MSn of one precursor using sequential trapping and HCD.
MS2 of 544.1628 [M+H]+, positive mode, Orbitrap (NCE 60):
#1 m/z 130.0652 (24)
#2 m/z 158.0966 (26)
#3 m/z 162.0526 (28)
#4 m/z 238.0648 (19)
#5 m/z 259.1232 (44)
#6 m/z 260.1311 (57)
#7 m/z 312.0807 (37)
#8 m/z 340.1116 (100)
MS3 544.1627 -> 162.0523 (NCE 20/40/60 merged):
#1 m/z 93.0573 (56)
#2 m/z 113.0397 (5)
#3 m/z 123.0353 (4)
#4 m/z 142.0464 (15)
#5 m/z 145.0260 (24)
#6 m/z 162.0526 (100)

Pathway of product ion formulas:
C26H25F3N5O3S+ -(C19H18N4O3S)-> C7H7F3N+
Give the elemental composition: C26H24F3N5O3S
Deduced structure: NS(=O)(=O)c1ccc(-n2nc(CCCNC(=O)Nc3ccc(C(F)(F)F)cc3)cc2-c2ccccc2)cc1
Which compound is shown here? PTUPB
